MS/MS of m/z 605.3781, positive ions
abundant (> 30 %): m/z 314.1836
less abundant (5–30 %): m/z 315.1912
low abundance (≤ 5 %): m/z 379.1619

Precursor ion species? [2M+Na]+. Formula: C16H25N3O2. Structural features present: amide; pyrazole. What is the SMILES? CC1CCCC(C(=O)Nc2cnn(CC3CCCO3)c2)C1. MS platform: Bruker timsTOF Pro 2. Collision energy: 40 eV. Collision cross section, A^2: 237.1.
